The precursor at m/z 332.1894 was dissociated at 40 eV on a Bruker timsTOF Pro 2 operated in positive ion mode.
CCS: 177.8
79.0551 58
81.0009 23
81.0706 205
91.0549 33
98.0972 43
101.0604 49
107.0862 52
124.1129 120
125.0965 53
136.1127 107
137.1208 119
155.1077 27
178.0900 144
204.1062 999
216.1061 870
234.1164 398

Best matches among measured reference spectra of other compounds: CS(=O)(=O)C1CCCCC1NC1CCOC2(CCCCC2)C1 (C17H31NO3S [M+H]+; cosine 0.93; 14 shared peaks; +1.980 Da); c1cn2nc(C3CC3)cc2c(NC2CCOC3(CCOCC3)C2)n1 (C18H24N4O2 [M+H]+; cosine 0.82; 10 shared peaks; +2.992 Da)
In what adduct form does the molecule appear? [M+H]+
What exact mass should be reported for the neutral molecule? 331.1817
Possible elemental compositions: C16H29NO4S (+1.2 ppm), C18H31Cl2N (-3.7 ppm), C17H30FNS2 (+5.3 ppm); 23 CHNOPSFCl formulas within 10 ppm
MolecularFormula: C16H29NO4S
Product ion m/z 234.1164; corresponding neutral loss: C6H10O
Substructure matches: sulfone, secondary amine
Chemical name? N-(2-methanesulfonylcyclohexyl)-1,9-dioxaspiro[5.5]undecan-4-amine
Compound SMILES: CS(=O)(=O)C1CCCCC1NC1CCOC2(CCOCC2)C1
